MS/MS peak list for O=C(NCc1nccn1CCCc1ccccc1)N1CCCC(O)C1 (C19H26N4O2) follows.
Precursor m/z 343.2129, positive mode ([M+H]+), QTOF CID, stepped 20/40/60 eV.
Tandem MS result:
m/z = 242.1296 199.1238 91.0545 81.0449 343.2134 95.0607 171.0921 102.0916 84.0810 169.0764
rel_int = 100 34 31 11 10 9 7 6 3 3
